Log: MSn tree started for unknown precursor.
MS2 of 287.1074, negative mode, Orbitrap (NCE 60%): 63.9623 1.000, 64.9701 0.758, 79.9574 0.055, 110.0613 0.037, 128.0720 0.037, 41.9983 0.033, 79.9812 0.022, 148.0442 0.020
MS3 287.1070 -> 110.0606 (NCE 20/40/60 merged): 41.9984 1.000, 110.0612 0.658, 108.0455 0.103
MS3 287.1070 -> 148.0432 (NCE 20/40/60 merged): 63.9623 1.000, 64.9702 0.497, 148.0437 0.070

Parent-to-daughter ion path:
C12H19N2O4S- -(C6H11NO3S)-> C6H8NO-
C12H19N2O4S- -(C7H9NO2)-> C5H10NO2S-
In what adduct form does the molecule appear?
[M-H]-
MolecularFormula:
C12H20N2O4S
Give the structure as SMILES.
C=CCN(CC=C)S(=O)(=O)N1CCC(C(=O)O)CC1
